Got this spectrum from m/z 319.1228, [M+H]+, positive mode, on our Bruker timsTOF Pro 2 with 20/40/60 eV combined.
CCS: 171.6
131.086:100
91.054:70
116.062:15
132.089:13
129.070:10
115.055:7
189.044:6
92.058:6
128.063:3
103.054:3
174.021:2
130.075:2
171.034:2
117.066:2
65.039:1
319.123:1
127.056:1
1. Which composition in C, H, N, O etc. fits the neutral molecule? C15H18N4O2S
2. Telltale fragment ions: 91.054 = benzyl/tropylium
3. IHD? 9
4. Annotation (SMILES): CS(=O)c1nncn1CC(=O)NC(c1ccccc1)C1CC1
